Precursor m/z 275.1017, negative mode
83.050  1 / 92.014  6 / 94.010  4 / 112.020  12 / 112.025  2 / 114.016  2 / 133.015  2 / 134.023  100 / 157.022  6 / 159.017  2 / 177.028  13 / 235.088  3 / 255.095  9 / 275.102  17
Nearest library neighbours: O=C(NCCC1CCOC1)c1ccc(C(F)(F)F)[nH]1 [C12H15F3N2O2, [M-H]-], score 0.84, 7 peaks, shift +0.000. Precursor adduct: [M-H]-. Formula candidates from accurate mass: C12H15F3N2O2 (+1.5 ppm), C7H16ClF3N6 (+4.6 ppm), C14H16N2O4 (-7.4 ppm); 22 CHNOPSFCl formulas within 10 ppm. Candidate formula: C12H15F3N2O2. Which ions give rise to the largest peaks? 255.095 C12H13F2N2O2-; 177.028 C6H4F3N2O-; 157.022 C6H3F2N2O-; 134.023 C5H3F3N-; 94.010 C5HFN-; 92.014 C5H2NO-. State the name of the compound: N-{[(1R,2S)-2-hydroxycyclopentyl]methyl}-5-(trifluoromethyl)-1H-pyrrole-2-carboxamide. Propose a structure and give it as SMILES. O=C(NCC1CCCC1O)c1ccc(C(F)(F)F)[nH]1. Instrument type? Bruker timsTOF Pro 2. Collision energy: 40 eV. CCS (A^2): 160.2.
